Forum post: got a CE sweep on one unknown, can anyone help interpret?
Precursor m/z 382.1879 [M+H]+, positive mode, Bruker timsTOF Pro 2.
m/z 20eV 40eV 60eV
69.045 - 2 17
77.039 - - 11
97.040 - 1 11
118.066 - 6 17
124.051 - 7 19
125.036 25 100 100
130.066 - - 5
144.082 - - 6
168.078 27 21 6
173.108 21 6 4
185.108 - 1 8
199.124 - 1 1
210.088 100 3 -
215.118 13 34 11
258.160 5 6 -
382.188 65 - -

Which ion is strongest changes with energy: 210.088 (C9H12N3O3+) at the low end, 125.036 (C5H5N2O2+) at the high end.
Exercise: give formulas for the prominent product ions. 215.118 C13H15N2O+; 210.088 C9H12N3O3+; 173.108 C11H13N2+; 168.078 C7H10N3O2+; 125.036 C5H5N2O2+; 124.051 C5H6N3O+; 97.040 C4H5N2O+; 77.039 C6H5+
Which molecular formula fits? C20H23N5O3
What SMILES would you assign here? Cc1nn(-c2ccccc2)c(C)c1C1COCCN1C(=O)c1cn(C)c(=O)[nH]1
Library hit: 4-[3-(3,5-dimethyl-1-phenyl-1H-pyrazol-4-yl)morpholine-4-carbonyl]-1-methyl-2,3-dihydro-1H-imidazol-2-one
